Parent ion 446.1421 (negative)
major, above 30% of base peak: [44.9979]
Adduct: [M+HCOO]-
Neutral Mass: 401.1443
Formula: C17H27N3O4S2
Rdbe: 6
Smiles: CS(=O)(=O)N1CCC(C(=O)N2CCN(CC(O)c3cccs3)CC2)CC1
Instrument: Orbitrap ID-X
Collision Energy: NCE 60
